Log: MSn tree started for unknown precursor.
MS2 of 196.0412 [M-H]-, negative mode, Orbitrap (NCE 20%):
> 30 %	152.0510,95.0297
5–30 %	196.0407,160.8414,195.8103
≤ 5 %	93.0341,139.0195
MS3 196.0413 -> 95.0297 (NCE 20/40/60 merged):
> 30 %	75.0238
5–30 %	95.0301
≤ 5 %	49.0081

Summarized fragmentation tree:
C9H7FNO3- -(C3H3NO3)-> C6H4F-
Q: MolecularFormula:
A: C9H8FNO3
Q: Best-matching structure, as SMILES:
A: O=C(O)CNC(=O)c1cccc(F)c1
